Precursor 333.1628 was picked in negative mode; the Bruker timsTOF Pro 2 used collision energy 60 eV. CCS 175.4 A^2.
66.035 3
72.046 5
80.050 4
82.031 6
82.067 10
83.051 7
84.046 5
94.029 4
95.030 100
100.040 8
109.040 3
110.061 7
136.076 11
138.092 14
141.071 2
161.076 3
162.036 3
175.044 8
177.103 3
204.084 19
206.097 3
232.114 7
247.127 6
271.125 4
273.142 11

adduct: [M-H]-
formula: C18H23FN2O3
rdbe: 8
smiles: CC(=O)N1CC(O)CC1C(=O)NC1(c2ccc(F)cc2)CCCC1
